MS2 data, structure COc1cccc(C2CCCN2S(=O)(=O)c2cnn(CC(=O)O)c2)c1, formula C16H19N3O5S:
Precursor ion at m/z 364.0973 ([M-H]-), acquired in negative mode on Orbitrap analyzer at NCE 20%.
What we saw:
• 364.0974 ... 18
• 320.1076 ... 37
• 288.0815 ... 12
• 240.0697 ... 9
• 159.0228 ... 3
• 145.0075 ... 100
• 117.9966 ... 12
• 81.0455 ... 9
• 64.9699 ... 13
